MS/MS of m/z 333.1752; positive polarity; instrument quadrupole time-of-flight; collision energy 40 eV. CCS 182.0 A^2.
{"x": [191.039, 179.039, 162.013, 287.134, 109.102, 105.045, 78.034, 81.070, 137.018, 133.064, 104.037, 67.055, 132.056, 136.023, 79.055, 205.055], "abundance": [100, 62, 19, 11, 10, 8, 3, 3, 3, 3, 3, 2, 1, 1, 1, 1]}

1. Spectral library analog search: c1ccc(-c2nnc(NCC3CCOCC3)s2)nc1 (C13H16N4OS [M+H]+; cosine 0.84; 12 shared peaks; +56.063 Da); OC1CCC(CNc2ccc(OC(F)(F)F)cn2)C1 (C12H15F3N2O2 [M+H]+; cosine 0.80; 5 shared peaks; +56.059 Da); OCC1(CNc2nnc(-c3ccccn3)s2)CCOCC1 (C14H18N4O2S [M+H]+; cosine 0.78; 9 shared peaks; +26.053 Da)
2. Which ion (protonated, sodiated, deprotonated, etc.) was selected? [M+H]+
3. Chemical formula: C17H24N4OS
4. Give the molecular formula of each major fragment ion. 287.134 C15H19N4S+; 191.039 C8H7N4S+; 179.039 C7H7N4S+; 162.013 C7H4N3S+; 109.102 C8H13+; 81.070 C6H9+; 78.034 C5H4N+
5. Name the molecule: N-(3-cyclopentyl-3-ethoxypropyl)-5-(pyridin-2-yl)-1,3,4-thiadiazol-2-amine
6. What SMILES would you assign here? CCOC(CCNc1nnc(-c2ccccn2)s1)C1CCCC1
